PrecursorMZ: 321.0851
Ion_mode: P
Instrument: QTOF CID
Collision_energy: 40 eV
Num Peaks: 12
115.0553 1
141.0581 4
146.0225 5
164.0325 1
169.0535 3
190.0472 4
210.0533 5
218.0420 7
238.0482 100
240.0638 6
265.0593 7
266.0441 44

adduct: [M+H]+
neutral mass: 320.0773
precursor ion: C16H12F3N2O2+
fragments: 266.0441 C13H7F3NO2+; 265.0593 C13H8F3N2O+; 240.0638 C12H9F3NO+; 238.0482 C12H7F3NO+; 210.0533 C11H7F3N+; 146.0225 C8H4NO2+
formula: C16H11F3N2O2
rdbe: 11
groups: amide, benzene ring, pyridine, trifluoromethyl, alkyne
smiles: C#CCNC(=O)c1ccc(Oc2ccc(C(F)(F)F)cn2)cc1
